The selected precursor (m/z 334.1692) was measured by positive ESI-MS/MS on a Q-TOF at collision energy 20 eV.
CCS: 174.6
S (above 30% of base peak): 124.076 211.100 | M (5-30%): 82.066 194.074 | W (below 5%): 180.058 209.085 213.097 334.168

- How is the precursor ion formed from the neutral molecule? [M+H]+
- Monoisotopic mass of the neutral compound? 333.1608
- Composition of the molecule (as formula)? C18H24ClN3O
- What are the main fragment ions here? 211.100 C11H16ClN2+; 194.074 C11H13ClN+; 124.076 C7H10NO+; 82.066 C5H8N+
- Can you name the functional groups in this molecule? secondary amine; aniline nitrogen; benzene ring; pyrrolidine; aryl chloride
- Structure, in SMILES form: Cc1noc(C)c1C(C)NCC1CCN(c2ccccc2Cl)C1
- Which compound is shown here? {[1-(2-chlorophenyl)pyrrolidin-3-yl]methyl}[1-(3,5-dimethyl-1,2-oxazol-4-yl)ethyl]amine
